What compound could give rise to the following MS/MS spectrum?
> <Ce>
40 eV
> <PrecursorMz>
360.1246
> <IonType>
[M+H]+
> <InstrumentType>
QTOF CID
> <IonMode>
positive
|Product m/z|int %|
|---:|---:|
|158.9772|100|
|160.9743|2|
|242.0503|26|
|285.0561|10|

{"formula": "C16H23Cl2N3O2", "smiles": "O=C(NCCCO)NC1CCN(Cc2ccc(Cl)c(Cl)c2)CC1"}
